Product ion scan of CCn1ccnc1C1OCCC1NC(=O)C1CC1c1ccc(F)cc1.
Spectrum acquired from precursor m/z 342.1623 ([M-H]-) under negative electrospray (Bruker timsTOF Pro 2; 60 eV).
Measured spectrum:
<peaks>
- 133.0455   999
- 97.0410   873
- 79.0306   266
- 135.0613   214
- 122.0714   144
- 170.0745   116
- 81.0446   85
- 81.0474   79
- 121.0435   76
- 93.0450   70
- 122.0758   62
- 134.0728   58
- 161.0416   57
- 146.0723   53
- 121.0641   49
- 117.0444   47
- 124.0492   46
- 160.0547   44
- 105.0482   41
- 250.0755   38
</peaks>
